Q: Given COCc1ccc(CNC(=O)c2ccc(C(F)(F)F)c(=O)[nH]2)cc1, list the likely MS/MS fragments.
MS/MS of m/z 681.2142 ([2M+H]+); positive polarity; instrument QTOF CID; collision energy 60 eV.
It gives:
MZ        I
===================
91.055    8
105.070   17
135.081   100
